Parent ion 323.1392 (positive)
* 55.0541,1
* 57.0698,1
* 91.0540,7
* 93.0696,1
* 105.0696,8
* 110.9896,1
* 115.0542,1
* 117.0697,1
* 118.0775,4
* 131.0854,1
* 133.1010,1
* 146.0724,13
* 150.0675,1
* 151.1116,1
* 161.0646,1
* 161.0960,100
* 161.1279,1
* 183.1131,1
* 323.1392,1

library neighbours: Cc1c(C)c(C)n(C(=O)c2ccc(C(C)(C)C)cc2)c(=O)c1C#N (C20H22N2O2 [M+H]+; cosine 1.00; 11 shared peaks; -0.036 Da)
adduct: [M+H]+
neutral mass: 322.1317
formula: C19H18N2O3
fragments: 161.0960 C11H13O+; 146.0724 C10H10O+; 118.0775 C9H10+; 91.0540 C7H7+
groups: amide, imide, benzene ring
smiles: CC(C)(C)c1ccc(C(=O)NN2C(=O)c3ccccc3C2=O)cc1
instrument: Orbitrap ID-X
collision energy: NCE 15/20/60 merged
